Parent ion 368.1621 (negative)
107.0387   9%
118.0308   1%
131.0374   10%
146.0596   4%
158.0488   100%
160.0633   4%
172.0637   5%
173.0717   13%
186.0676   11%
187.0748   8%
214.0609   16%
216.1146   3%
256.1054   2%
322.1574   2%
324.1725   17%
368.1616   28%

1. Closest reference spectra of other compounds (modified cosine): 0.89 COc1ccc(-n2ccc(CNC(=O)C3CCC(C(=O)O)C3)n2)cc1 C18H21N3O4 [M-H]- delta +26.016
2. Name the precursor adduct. [M-H]-
3. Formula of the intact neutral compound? C20H23N3O4
4. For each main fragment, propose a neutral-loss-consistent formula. 324.1725 C19H22N3O2-; 216.1146 C12H14N3O-; 214.0609 C11H8N3O2-; 186.0676 C10H8N3O-; 173.0717 C10H9N2O-; 158.0488 C9H6N2O-; 146.0596 C9H8NO-; 107.0387 C6H5NO-
5. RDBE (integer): 11
6. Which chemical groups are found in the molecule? carboxylic acid, amide, methoxy, benzene ring, pyrazole
7. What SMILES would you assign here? C(=O)(NCc1ccn(-c2ccc(OC)cc2)n1)C12CCC(C(=O)O)(CC1)C2
8. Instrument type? Bruker timsTOF Pro 2
9. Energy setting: 40 eV
10. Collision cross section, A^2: 194.1
